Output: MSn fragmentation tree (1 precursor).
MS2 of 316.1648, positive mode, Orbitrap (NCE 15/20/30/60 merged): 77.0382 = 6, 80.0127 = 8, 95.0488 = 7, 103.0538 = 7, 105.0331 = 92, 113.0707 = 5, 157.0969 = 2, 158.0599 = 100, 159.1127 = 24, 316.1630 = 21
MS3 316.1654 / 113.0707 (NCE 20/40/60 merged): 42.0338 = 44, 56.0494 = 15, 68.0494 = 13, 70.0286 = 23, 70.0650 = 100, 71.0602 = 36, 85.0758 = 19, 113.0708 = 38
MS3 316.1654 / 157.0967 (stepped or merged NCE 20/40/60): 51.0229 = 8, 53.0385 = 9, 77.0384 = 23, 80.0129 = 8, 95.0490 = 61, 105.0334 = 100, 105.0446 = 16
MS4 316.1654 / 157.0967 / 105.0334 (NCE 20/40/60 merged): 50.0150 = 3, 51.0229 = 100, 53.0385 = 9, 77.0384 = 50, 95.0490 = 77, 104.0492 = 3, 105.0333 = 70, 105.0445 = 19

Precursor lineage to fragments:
C17H22N3O3+, minus C12H13NO2 gives C5H9N2O+
C17H22N3O3+, minus C10H9NO gives C7H13N2O2+, minus H8N2O gives C7H5O+
Q: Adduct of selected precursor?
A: [M+H]+
Q: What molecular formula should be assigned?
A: C17H21N3O3
Q: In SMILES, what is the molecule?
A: CCOC(=O)N1CCN(Cc2cnoc2-c2ccccc2)CC1
Q: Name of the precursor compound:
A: ETHYL 4-[(5-PHENYL-1,2-OXAZOL-4-YL)METHYL]PIPERAZINE-1-CARBOXYLATE
